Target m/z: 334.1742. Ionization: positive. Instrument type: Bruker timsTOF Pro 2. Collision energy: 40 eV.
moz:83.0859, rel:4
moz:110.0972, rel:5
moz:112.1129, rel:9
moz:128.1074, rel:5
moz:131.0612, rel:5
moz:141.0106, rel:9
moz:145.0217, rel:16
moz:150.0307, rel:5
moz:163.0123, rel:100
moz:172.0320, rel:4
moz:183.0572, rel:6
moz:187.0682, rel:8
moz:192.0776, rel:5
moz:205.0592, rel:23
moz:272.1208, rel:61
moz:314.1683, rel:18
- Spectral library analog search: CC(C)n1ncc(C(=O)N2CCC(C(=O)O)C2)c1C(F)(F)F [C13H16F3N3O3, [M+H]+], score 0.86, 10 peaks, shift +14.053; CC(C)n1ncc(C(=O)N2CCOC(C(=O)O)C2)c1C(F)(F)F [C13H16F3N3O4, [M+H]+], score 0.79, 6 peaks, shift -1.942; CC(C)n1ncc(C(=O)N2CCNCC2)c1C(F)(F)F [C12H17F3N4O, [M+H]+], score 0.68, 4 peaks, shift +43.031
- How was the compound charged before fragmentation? [M+H]+
- Top-ranked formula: C15H22F3N3O2
- Report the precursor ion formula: C15H23F3N3O2+
- Which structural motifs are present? amide, alcohol, piperidine, pyrazole, trifluoromethyl
- Identify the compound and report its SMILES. CC(C)n1ncc(C(=O)N2CCC(C)(CO)CC2)c1C(F)(F)F
